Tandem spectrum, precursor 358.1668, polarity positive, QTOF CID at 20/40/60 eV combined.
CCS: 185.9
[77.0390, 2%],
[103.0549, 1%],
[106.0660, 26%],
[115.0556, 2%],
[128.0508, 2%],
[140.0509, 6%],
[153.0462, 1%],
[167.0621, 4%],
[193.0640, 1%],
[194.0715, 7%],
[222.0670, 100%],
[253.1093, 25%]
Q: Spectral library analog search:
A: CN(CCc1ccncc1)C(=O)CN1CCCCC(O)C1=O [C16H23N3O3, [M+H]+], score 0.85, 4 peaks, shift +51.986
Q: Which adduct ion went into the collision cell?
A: [M+H]+
Q: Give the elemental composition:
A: C21H19N5O
Q: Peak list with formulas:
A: 253.1093 C14H13N4O+, 222.0670 C13H8N3O+, 194.0715 C12H8N3+, 106.0660 C7H8N+
Q: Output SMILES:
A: CN(CCc1ccncc1)C(=O)c1cnn2c(-c3ccccc3)ccnc12
Q: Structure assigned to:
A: N-methyl-7-phenyl-N-[2-(pyridin-4-yl)ethyl]pyrazolo[1,5-a]pyrimidine-3-carboxamide
